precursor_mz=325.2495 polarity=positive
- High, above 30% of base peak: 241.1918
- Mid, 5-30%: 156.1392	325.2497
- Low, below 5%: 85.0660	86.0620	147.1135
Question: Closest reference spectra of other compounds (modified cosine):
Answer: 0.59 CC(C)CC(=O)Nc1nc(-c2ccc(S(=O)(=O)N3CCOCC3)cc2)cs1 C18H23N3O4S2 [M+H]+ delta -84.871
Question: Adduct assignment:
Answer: [M+H]+
Question: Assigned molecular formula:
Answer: C18H32N2O3
Question: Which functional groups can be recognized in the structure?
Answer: amide; tertiary amine; piperazine
Question: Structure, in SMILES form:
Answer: CC(=O)N1CCN(CCOC2CCCCO2)CC12CCCCC2
Question: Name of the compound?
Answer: 1-{4-[2-(oxan-2-yloxy)ethyl]-1,4-diazaspiro[5.5]undecan-1-yl}ethan-1-one
Question: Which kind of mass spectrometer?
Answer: Bruker timsTOF Pro 2
Question: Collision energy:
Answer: 20 eV
Question: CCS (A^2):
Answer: 175.8
